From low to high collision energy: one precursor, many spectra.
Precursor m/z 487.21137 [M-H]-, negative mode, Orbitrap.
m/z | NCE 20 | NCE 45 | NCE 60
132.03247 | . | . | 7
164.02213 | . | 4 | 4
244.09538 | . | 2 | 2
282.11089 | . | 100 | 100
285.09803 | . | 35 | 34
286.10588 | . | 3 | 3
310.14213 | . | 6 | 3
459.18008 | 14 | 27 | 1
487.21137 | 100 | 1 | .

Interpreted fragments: 459.18008 C21H27N6O4S-
Identify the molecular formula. C23H32N6O4S
Tentative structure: CCCc1nc(C)c2c(=O)nc(-c3cc(S(=O)(=O)N4CCN(CC)CC4)ccc3OCC)[nH]n12
